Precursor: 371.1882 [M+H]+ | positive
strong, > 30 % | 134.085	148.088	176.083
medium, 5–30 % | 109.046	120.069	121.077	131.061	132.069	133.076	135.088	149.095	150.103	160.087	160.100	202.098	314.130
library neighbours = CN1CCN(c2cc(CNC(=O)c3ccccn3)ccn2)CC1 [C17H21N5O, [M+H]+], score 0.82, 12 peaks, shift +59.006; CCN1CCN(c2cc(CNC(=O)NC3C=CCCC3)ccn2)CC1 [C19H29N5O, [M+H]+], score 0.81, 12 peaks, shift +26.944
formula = C20H23FN4O2
diagnostic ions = 109.046 = fluorobenzyl
name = 5-fluoro-N-{[2-(4-methylpiperazin-1-yl)pyridin-4-yl]methyl}-2,3-dihydro-1-benzofuran-2-carboxamide
smiles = CN1CCN(c2cc(CNC(=O)C3Cc4cc(F)ccc4O3)ccn2)CC1
instrument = Bruker timsTOF Pro 2
collision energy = 60 eV
ccs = 185.9
